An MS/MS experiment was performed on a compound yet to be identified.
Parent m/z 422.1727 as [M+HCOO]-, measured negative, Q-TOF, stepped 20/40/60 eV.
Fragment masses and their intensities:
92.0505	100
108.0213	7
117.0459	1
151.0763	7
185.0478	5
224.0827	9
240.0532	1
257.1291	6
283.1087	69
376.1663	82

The [M+HCOO]- assignment implies a neutral mass of 422.1727 - 44.9982 = 377.1745 Da.
Formula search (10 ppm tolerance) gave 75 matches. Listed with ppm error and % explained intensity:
C15H23N9OS -0.3 ppm, 100%
C22H23N3O3 +1.5 ppm, 100%
C19H24FN3O4 -1.6 ppm, 100%
C20H20FN7 -5.1 ppm, 100%
Equally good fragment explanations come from C22H23N3O3 and C20H20FN7. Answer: C22H23N3O3, with +1.5 ppm error and RDBE 13.
Annotated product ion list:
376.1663 C22H22N3O3-, loss of formic acid from the adduct (CH2O2)
283.1087 C16H15N2O3-, loss of C7H9NO2
257.1291 C15H17N2O2-, loss of C8H7NO3
224.0827 C13H10N3O-, loss of C10H14O4
151.0763 C9H11O2-, loss of C14H13N3O3
92.0505 C6H6N-, loss of C17H18N2O5
Substructure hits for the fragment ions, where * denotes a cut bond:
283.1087 *C(=O)NCc1cccnc1Oc1ccc(OCCC)cc1
257.1291 *NCc1cccnc1Oc1ccc(OCCC)cc1
224.0827 *c1ncccc1CNC(=O)Nc1ccccc1
151.0763 *Oc1ccc(OCCC)cc1
We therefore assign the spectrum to CCCOc1ccc(Oc2ncccc2CNC(=O)Nc2ccccc2)cc1, a compound of formula C22H23N3O3.
